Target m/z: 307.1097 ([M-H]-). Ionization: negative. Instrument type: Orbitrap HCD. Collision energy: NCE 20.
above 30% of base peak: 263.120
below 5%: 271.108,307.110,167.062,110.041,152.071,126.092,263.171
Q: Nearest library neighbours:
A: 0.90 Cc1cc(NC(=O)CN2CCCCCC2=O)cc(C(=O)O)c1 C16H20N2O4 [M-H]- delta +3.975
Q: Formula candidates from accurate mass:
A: C11H22ClN4O2P (+0.3 ppm), C15H17FN2O4 (-0.8 ppm), C12H21ClF4O2 (+1.2 ppm), C16H21O4P (-2.5 ppm), C18H16N2O3 (+2.9 ppm); 24 CHNOPSFCl formulas within 5 ppm
Q: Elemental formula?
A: C15H17FN2O4
Q: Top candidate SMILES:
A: O=C(CN1CCCCCC1=O)Nc1ccc(F)c(C(=O)O)c1
